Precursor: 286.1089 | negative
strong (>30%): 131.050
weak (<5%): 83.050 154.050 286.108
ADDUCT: [M-H]-
NEUTRAL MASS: 287.1158
FORMULA: C16H17NO4
SMILES: Cc1ccc2oc(C(=O)NC3CCCC3C(=O)O)cc2c1
INSTRUMENT: Bruker timsTOF Pro 2
COLLISION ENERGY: 40 eV
CCS: 175.8
